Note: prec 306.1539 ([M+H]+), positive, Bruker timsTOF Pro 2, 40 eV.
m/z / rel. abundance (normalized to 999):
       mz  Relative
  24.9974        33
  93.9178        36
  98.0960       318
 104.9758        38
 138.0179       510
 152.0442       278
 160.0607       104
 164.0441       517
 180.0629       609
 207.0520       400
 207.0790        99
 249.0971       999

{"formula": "C12H18F3N5O", "smiles": "CCC1NCCC1C(=O)NCC(n1cncn1)C(F)(F)F"}
